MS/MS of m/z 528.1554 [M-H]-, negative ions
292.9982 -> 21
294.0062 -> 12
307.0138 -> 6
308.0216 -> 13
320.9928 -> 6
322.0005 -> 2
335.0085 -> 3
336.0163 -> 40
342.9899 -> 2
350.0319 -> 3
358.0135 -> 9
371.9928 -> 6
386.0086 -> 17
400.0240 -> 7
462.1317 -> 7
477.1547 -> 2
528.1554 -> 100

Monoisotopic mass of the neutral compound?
529.1647
Which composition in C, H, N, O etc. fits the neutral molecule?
C26H29Cl2N5O3
Which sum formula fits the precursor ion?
C26H28Cl2N5O3-
Top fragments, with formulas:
462.1317 C24H21ClN5O3-
Resolved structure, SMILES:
COc1cc(Nc2c(C#N)cnc3cc(OCCCN4CCN(C)CC4)c(OC)cc23)c(Cl)cc1Cl
Library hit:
Bosutinib
Which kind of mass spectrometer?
Orbitrap ID-X
Collision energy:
merged NCE 20/45/60
